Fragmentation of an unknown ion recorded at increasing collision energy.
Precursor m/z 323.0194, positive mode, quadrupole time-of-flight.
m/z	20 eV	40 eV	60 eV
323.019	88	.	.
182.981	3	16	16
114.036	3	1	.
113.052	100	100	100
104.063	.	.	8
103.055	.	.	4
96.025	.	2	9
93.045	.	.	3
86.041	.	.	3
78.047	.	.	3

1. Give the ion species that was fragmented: [M+H]+
2. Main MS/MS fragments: 113.052 C5H6FN2+
3. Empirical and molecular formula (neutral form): C14H12BrFN2O
4. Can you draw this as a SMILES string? Cc1cc(Br)ccc1CC(=O)Nc1ccncc1F
